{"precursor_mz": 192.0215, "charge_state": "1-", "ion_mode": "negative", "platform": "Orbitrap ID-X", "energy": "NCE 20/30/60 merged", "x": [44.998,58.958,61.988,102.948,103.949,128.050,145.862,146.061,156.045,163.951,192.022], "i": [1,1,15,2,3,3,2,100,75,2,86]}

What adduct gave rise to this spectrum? [M-H]-
Which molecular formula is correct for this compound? C10H8ClNO
Product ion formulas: 156.045 C10H6NO-
Detected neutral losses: ClH (hydrogen chloride) to 156.045
Canonical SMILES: O=C(CCl)c1c[nH]c2ccccc12
